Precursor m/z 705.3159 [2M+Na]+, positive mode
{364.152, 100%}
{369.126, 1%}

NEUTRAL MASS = 341.1627
FORMULA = C20H23NO4
PRECURSOR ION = C40H46N2NaO8+
FRAGMENTS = 364.152 C20H23NNaO4+
INSTRUMENT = Bruker timsTOF Pro 2
COLLISION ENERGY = 20 eV
CCS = 254.0
